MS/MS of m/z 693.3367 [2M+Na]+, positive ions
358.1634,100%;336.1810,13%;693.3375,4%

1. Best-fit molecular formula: C18H25NO5
2. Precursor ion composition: C36H50N2NaO10+
3. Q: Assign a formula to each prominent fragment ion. 358.1634 C18H25NNaO5+
4. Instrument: Bruker timsTOF Pro 2
5. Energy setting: 20 eV
6. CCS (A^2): 257.3
